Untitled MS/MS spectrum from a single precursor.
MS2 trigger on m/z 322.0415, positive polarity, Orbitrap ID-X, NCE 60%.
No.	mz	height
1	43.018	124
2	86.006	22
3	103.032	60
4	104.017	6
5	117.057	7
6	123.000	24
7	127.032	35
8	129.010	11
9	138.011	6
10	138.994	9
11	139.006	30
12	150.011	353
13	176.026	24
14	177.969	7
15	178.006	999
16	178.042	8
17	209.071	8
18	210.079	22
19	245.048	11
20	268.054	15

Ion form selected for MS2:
[M+H]+
Q: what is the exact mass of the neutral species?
321.0339
PRECURSOR_FORMULA:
C14H13ClN3O2S+
Main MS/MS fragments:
178.006 C9H5ClNO+; 150.011 C8H5ClN+; 103.032 C3H7N2S+
Give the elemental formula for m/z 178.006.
C9H5ClNO+
Neutral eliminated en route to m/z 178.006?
C5H8N2OS
Elemental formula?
C14H12ClN3O2S
In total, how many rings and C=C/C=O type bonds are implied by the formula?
10
Functional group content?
amide, thioether, benzene ring, aryl chloride
Structure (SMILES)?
Cc1onc(-c2ccccc2Cl)c1C(=O)NC1=NCCS1
